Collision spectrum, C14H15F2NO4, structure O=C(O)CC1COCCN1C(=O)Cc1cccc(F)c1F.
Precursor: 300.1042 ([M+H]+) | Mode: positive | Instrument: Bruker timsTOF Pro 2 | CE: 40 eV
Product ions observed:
intense [above 30% of base peak]: 86.0605,127.0362 | moderate [5-30%]: 146.0814 | faint [below 5%]: 198.0732
CCS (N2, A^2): 160.2
